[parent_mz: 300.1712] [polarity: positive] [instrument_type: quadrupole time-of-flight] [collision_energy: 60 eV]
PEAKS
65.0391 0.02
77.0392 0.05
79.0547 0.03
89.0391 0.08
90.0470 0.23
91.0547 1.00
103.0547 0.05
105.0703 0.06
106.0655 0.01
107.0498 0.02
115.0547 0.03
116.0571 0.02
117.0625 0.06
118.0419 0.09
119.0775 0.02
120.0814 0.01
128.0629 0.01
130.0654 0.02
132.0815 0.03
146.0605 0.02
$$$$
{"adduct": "[M+H]+", "neutral_mass": "299.1634", "candidate_formulas": "C10H21N9S (-0.5 ppm), C11H27Cl2N5 (-1.4 ppm), C17H21N3O2 (+1.8 ppm), C13H27ClFNO3 (-8.1 ppm); 23 CHNOPSFCl formulas within 10 ppm", "formula": "C17H21N3O2", "fragments": "103.0547 C8H7+; 91.0547 C7H7+; 90.0470 C7H6+; 89.0391 C7H5+; 77.0392 C6H5+", "diagnostic_ions": "91.0547 = benzyl/tropylium, 77.0392 = phenyl", "smiles": "CC1COCCN(C(=O)c2ccc(Cn3ccnc3)cc2)C1"}
